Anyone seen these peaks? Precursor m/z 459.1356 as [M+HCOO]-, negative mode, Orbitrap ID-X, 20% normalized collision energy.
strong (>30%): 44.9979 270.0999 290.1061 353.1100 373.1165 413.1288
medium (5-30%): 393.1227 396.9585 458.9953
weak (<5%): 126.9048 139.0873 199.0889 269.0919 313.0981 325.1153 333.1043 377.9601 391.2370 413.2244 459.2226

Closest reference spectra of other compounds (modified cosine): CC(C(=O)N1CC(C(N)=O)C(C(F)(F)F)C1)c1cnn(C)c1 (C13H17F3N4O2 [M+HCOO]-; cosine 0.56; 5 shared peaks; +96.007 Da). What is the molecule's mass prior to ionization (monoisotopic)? 414.1378. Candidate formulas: C16H29F2N2O2PS2 (-0.5 ppm), C17H20F6N2O3 (-1.0 ppm), C12H18F4N8O4 (-3.2 ppm); 91 CHNOPSFCl formulas within 5 ppm. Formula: C17H20F6N2O3. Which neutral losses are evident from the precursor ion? CH2O2 (formic acid from the adduct) to 413.1288. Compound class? Benzenoids > Benzene and substituted derivatives > Benzoic acids and derivatives. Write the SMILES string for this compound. O=C(NCC1CCCCN1)c1cc(OCC(F)(F)F)ccc1OCC(F)(F)F. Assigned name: flecainide.
